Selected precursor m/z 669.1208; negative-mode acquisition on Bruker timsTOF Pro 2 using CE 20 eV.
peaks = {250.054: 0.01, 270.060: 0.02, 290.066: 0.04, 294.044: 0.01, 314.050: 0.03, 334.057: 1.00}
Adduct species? [2M-H]-
What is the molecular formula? C13H15F2NO5S
MS2 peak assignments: 334.057 C13H14F2NO5S-
Structure, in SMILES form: COc1cc(S(=O)(=O)NC2(C)CC(F)(F)C2)ccc1C(=O)O
